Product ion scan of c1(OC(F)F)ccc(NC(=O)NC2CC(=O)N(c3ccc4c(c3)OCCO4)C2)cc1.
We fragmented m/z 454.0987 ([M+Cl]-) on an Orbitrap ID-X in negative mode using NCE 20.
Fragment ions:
peaks = [(41.9980,32,"CNO-"),(158.0414,12),(201.0471,100),(216.0656,2,"C12H10NO3-"),(418.1214,22,"C20H18F2N3O5-"),(454.0982,23)]
